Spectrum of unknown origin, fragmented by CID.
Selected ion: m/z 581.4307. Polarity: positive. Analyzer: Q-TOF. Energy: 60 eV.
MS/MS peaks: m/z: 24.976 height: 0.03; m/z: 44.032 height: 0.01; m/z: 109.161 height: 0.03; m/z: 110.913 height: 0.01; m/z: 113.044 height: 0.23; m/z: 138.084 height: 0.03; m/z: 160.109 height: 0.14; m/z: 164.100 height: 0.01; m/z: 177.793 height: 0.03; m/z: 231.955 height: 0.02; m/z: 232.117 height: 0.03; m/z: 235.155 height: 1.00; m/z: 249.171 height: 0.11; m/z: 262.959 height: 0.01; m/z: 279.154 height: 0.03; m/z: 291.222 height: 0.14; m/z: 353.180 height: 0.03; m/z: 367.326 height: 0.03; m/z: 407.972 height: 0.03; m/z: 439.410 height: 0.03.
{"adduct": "[2M+H]+", "precursor_ion": "C32H53N8O2+", "formula": "C16H26N4O", "rdbe": "6", "groups": "amide, pyrrolidine", "smiles": "CC(C)(C)n1cnc(C(=O)N2CCCC23CCCCC3)n1"}
